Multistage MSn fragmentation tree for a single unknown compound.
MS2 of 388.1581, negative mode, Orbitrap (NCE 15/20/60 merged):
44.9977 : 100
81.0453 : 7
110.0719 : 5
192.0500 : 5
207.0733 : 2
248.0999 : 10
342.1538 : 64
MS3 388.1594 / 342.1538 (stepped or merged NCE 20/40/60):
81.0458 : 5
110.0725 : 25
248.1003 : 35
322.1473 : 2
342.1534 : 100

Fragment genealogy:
C19H20F2N5O2-, minus CH2O2 gives C18H18F2N5-
Adduct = [M+HCOO]-
Formula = C18H19F2N5
Smiles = Cc1cn[nH]c1CNC1CCc2nc(-c3ccc(F)cc3F)cn2C1
